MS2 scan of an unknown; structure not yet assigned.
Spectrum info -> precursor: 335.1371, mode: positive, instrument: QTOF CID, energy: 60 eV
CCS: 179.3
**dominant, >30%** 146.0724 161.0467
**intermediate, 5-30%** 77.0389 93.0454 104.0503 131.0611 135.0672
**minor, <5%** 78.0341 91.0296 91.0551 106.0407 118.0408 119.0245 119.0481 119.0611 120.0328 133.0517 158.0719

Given [M+H]+, one obtains M = 335.1371 - 1.0073 = 334.1298 Da.
Taking C16H14N8O from the 61 candidates at 10 ppm (+2.3 ppm error, RDBE 14).
Main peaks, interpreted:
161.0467 C7H5N4O+, loss of C9H10N4
146.0724 C8H8N3+, loss of C8H7N5O
135.0672 C6H7N4+, loss of C10H8N4O
133.0517 C6H5N4+, loss of C10H10N4O
77.0389 C6H5+, loss of C10H10N8O; phenyl
Fragment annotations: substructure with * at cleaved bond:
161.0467 *C(=O)Nc1nc2ccccn2n1
146.0724 *c1nncn1-c1ccccc1
135.0672 *Nc1nc2ccccn2n1
133.0517 *Nc1nc2ccccn2n1
Formula C16H14N8O - structure O=C(NCc1nncn1-c1ccccc1)Nc1nc2ccccn2n1.
Heads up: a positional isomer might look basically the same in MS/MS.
